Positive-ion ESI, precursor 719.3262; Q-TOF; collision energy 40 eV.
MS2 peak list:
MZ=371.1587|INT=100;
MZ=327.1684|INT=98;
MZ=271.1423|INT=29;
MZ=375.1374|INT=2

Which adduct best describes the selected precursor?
[2M+Na]+
Mass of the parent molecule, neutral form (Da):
348.1685
What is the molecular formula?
C18H24N2O5
MS2 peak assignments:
371.1587 C18H24N2NaO5+, 327.1684 C17H24N2NaO3+, 271.1423 C14H20N2NaO2+
Deduced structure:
COc1ccc(NC(=O)C(C)C(=O)O)cc1NC(=O)C1CCCCC1
What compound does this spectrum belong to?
2-[(3-cyclohexaneamido-4-methoxyphenyl)carbamoyl]-2-methylacetic acid
